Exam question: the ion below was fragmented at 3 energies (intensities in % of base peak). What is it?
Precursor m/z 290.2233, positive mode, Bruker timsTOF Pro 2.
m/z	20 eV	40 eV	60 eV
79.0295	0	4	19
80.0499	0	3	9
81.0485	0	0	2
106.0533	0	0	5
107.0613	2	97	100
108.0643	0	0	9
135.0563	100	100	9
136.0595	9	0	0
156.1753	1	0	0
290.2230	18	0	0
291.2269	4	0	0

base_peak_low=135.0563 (C7H7N2O+); base_peak_high=107.0613 (C6H7N2+)
ADDUCT	[M+H]+
FORMULA	C17H27N3O
SMILES	CCCC1(CCC)CCCN1C(=O)CCc1cnccn1
